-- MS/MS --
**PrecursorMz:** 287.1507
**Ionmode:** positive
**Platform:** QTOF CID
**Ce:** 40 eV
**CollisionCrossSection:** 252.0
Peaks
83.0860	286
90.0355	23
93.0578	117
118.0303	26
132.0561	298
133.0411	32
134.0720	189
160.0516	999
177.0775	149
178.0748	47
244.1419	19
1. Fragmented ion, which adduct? [M+H]+
2. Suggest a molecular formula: C15H18N4O2
3. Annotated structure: NC(=O)Nc1ccc(-c2noc(CC3CCCC3)n2)cc1
